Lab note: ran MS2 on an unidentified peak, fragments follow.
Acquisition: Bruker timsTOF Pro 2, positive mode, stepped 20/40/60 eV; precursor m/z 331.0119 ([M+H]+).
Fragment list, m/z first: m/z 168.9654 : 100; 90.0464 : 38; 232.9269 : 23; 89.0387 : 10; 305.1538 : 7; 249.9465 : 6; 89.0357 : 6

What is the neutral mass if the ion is [M+H]+? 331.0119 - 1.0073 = 330.0046 Da.
Allowing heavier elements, C12H15BrN2O2S fits at +2.6 ppm (RDBE 6).
Here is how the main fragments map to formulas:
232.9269 C7H6BrO2S+, loss of C5H10N2
168.9654 C7H6Br+, loss of C5H10N2O2S
90.0464 C7H6+, loss of C5H10BrN2O2S
89.0387 C7H5+, loss of C5H11BrN2O2S
Confirmed: CCC(CC#N)NS(=O)(=O)c1cccc(C)c1Br (C12H15BrN2O2S).
Why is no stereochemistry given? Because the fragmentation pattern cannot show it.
